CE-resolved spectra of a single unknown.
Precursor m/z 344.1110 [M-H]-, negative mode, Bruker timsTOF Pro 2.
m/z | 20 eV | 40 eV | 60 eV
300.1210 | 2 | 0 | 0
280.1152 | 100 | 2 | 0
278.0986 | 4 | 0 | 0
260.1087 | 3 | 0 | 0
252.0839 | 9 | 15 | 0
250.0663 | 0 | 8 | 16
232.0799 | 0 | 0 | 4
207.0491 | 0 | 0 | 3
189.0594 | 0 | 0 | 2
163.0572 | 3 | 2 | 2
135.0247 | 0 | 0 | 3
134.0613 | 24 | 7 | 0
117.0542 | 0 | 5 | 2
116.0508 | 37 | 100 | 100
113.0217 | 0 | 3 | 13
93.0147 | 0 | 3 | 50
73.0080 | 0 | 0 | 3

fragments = 134.0613 C8H8NO-; 116.0508 C8H6N-; 113.0217 C6H3F2-; 93.0147 C6H2F-
formula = C19H17F2NO3
smiles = O=C(O)Cc1cccc(C(=O)NC2(c3c(F)cccc3F)CCC2)c1
